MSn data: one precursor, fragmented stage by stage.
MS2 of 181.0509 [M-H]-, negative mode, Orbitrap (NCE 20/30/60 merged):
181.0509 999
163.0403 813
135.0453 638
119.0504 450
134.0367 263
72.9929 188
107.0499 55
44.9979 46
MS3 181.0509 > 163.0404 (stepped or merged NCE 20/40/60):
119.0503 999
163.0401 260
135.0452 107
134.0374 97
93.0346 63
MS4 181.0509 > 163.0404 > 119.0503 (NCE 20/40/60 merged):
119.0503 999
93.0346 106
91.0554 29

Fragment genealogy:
C9H9O4- -(H2O)-> C9H7O3- -(CO2)-> C8H7O-
- Candidate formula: C9H10O4
- Compound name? (+-)-3-(4-Hydroxyphenyl)lactic acid
- 2D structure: O=C(O)C(O)Cc1ccc(O)cc1
- What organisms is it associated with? Homo sapiens
